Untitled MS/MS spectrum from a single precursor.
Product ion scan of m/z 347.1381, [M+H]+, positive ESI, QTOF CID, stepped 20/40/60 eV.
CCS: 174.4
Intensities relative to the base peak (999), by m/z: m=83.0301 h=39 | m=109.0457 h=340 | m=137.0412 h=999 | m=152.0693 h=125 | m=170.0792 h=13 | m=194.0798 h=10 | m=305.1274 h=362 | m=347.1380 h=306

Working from [M+H]+: M = 347.1381 - 1.0073 = 346.1308 Da.
Accurate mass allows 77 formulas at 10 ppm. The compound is C16H18F4N2O2 (+1.1 ppm, 7 rings plus double bonds).
Sub-formulas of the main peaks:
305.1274 C14H17F4N2O+, loss of ketene (C2H2O)
152.0693 C6H9F3N+, loss of C10H10FNO2
Here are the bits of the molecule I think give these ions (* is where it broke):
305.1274 *N1CC(NC(=O)c2ccc(F)c(C)c2)CCC1C(F)(F)F
152.0693 *C1CCC(C(F)(F)F)N(*)C1
We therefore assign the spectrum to N1(C(C)=O)CC(NC(=O)c2ccc(F)c(C)c2)CCC1C(F)(F)F, a compound of formula C16H18F4N2O2.
